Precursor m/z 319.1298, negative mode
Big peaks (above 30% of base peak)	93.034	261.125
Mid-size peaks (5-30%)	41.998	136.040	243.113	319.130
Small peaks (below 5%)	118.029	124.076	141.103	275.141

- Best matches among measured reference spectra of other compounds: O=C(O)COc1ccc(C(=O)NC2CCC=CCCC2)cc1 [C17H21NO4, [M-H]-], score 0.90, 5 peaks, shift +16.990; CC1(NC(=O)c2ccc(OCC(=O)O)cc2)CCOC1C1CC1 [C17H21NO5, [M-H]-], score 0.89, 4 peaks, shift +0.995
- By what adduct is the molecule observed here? [M-H]-
- Calc. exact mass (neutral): 320.1372
- Suggest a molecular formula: C16H20N2O5
- Unsaturation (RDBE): 8
- SMILES: NC(=O)C1CCCC(NC(=O)c2ccc(OCC(=O)O)cc2)C1
- MS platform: Orbitrap ID-X
- Which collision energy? NCE 20/30/60 merged
